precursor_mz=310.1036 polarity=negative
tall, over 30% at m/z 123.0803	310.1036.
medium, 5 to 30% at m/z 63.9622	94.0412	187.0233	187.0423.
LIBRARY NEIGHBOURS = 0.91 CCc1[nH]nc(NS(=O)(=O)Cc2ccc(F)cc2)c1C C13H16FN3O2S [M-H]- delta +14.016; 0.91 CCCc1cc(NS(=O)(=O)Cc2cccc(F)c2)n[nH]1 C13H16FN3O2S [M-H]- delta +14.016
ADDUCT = [M-H]-
NEUTRAL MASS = 311.1104
CANDIDATE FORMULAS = C8H18ClN7O4 (0.0 ppm), C14H18FN3O2S (+1.6 ppm), C6H17ClF3N7O2 (+7.8 ppm), C8H18ClF4N5O (-8.8 ppm); 37 CHNOPSFCl formulas within 10 ppm
FORMULA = C14H18FN3O2S
SMILES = CCCc1cc(NS(=O)(=O)Cc2ccc(C)c(F)c2)n[nH]1
INSTRUMENT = Bruker timsTOF Pro 2
COLLISION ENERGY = 20/40/60 eV combined
CCS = 171.5
